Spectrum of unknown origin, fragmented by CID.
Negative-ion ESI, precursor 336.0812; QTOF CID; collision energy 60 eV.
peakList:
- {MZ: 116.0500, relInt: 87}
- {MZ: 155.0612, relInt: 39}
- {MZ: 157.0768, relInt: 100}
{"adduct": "[M-H]-", "precursor_ion": "C18H14N3O2S-", "formula": "C18H15N3O2S", "groups": "aniline nitrogen; nitrile; sulfonamide; benzene ring; pyridine", "smiles": "Cc1ccc(NS(=O)(=O)c2ccc(CC#N)cc2)c2cccnc12"}
